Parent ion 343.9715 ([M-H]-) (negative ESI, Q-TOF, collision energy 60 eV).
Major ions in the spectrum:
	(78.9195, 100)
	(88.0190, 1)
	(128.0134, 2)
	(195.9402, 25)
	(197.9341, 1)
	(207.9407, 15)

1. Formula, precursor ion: C11H11BrN3O3S-
2. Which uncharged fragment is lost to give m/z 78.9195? C11H11N3O3S
3. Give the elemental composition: C11H12BrN3O3S
4. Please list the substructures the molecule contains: sulfone, methoxy, benzene ring, aryl bromide
5. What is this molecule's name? 3-(3-bromo-4-methoxyphenyl)-5-(ethanesulfonyl)-4H-1,2,4-triazole
6. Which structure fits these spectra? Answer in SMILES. CCS(=O)(=O)c1nnc(-c2ccc(OC)c(Br)c2)[nH]1
